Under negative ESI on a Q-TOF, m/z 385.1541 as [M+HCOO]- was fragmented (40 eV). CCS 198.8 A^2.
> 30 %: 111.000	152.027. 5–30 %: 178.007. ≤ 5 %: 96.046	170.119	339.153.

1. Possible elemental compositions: C9H25N8O2PS (+0.1 ppm), C17H25ClN2O3 (+1.5 ppm), C9H22FN8O3P (+6.6 ppm), C12H22F6N2O2 (-7.8 ppm), C20H21FN2O2 (-8.3 ppm); 48 CHNOPSFCl formulas within 10 ppm
2. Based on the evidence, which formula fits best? C17H25ClN2O3
3. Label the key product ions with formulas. 178.007 C9H5ClNO-; 152.027 C8H7ClN-; 111.000 C6H4Cl-
4. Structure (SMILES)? COCC(NC(=O)NC1CCOC(C)(C)C1)c1ccc(Cl)cc1
